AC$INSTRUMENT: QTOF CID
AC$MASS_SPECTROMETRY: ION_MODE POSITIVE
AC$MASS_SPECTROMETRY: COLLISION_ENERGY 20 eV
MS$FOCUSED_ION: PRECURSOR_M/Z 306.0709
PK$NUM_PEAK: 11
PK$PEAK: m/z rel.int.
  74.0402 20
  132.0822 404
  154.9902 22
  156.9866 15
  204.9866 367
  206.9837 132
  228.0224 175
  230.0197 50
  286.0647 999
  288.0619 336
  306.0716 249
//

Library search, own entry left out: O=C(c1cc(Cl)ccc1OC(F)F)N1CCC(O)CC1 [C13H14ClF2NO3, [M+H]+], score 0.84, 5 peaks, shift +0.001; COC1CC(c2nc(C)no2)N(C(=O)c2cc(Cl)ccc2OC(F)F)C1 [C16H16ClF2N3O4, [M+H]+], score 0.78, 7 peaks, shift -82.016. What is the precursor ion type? [M+H]+. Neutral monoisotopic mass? 305.0630. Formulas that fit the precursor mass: C6H14ClF2N7OS (-0.3 ppm), C13H14ClF2NO3 (+2.0 ppm), C12H14F2NO4P (+2.5 ppm), C8H18Cl2FN5S (-2.5 ppm); 58 CHNOPSFCl formulas within 10 ppm. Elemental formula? C13H14ClF2NO3. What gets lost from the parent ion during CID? FH (hydrogen fluoride) to 286.0647. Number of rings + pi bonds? 6. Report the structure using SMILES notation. CC1COCCN1C(=O)c1cc(Cl)ccc1OC(F)F. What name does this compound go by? 4-[5-chloro-2-(difluoromethoxy)benzoyl]-3-methylmorpholine.
